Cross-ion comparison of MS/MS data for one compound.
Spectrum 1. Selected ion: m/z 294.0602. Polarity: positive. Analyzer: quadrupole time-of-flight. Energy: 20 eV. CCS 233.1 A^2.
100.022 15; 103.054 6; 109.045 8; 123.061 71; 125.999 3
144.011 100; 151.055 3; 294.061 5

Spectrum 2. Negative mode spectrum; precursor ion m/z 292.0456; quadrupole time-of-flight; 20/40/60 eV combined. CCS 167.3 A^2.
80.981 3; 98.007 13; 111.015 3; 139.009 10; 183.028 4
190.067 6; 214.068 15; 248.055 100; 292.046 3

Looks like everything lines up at 293.0529 from 294.0602 as [M+H]+, 293.0529 from 292.0456 as [M-H]- neutral.
Question: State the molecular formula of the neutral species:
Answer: C14H12FNO3S
Question: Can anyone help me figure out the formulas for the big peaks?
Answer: from the [M-H]- precursor, 248.055 C13H11FNOS-; 139.009 C6H5NOS-; 98.007 C4H4NS-
Question: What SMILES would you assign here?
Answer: c1(F)ccc(CCC(=O)Nc2cc(C(=O)O)cs2)cc1
Question: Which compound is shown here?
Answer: 5-[3-(4-fluorophenyl)propanamido]thiophene-3-carboxylic acid
